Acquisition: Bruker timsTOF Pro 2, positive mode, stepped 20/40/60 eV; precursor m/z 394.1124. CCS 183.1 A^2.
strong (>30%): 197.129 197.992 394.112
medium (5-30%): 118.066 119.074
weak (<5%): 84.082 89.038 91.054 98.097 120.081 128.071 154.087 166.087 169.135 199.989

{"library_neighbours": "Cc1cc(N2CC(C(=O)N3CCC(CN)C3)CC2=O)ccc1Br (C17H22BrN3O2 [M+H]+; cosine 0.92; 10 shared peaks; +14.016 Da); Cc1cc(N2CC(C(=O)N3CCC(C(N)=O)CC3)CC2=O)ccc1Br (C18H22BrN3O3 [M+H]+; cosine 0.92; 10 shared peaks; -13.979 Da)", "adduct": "[M+H]+", "neutral_mass": "393.1052", "formula": "C18H24BrN3O2", "fragments": "197.992 C8H9BrN+; 197.129 C10H17N2O2+; 119.074 C8H9N+; 118.066 C8H8N+", "smiles": "CNCC1CCN(C(=O)C2CC(=O)N(c3ccc(Br)c(C)c3)C2)C1"}
